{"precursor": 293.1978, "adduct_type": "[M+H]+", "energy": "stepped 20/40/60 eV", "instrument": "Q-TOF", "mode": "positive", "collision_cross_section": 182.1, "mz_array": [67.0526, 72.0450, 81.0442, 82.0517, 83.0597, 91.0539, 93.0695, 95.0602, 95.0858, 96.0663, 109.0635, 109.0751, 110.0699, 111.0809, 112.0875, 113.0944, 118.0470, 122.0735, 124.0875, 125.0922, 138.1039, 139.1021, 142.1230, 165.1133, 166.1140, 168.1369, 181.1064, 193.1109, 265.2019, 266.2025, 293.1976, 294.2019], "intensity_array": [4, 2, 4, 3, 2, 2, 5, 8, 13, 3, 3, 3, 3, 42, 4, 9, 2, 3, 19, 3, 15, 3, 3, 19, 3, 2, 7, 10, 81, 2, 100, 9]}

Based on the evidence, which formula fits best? C15H24N4O2
Give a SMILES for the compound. n1(C)cc(N2CCN(CC3CCOC(C)C3)CC2=O)cn1
